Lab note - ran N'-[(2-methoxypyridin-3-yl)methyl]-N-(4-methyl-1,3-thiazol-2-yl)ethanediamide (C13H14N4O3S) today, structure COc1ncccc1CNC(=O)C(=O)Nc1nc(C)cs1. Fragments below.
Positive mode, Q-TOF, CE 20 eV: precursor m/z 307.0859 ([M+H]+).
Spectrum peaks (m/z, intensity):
strong (>30%): 122.0604 [C7H8NO+] 141.0124 [C5H5N2OS+]
medium (5-30%): 92.0492 [C6H6N+] 139.0870 [C7H11N2O+] 307.0857 [C13H15N4O3S+]
weak (<5%): 94.0649 [C6H8N+] 115.0324 [C4H7N2S+]
Collision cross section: 174.9
